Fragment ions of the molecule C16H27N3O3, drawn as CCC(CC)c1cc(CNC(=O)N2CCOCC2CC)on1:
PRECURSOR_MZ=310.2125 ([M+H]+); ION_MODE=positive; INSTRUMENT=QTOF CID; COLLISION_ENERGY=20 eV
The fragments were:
mass/charge	Relative intensity
142.087	1.00
116.108	0.88
310.213	0.32
195.114	0.27
88.040	0.15
125.035	0.14
240.134	0.09
72.045	0.07
100.040	0.06
70.029	0.05
213.124	0.03
